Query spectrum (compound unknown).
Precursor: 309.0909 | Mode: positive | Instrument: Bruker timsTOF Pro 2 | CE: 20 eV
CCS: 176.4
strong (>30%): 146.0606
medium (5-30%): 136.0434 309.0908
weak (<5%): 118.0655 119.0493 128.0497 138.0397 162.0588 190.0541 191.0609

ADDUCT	[M+H]+
FORMULA	C14H16N2O4S
GROUPS	amide, sulfone, nitrile, benzene ring
SMILES	CC(Oc1ccc(C#N)cc1)C(=O)N1CCS(=O)(=O)CC1
